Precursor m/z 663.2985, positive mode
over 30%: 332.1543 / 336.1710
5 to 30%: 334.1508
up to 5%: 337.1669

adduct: [2M+H]+
neutral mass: 331.1467
formula: C16H21N5OS
precursor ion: C32H43N10O2S2+
fragments: 332.1543 C16H22N5OS+
instrument: Bruker timsTOF Pro 2
collision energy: 20 eV
ccs: 251.4
